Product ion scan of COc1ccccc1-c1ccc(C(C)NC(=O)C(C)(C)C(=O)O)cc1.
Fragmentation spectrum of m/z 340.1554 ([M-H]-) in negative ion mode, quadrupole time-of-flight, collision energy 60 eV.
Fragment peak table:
168.0581 = 242
194.0614 = 849
195.0819 = 111
196.0805 = 35
210.0928 = 999
266.1193 = 136
